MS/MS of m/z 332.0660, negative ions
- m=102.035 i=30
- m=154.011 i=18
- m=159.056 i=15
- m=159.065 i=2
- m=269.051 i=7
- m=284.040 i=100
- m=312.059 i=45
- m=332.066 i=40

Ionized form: [M-H]-
Neutral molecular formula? C16H10F3N3O2
State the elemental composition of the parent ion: C16H9F3N3O2-
SMILES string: Cn1nc(C(=O)Nc2ccc(F)c(F)c2F)c2ccccc2c1=O
Proper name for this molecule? 3-methyl-4-oxo-N-(2,3,4-trifluorophenyl)-3,4-dihydrophthalazine-1-carboxamide
Instrument: Bruker timsTOF Pro 2
CE: 20 eV
Collision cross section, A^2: 172.8
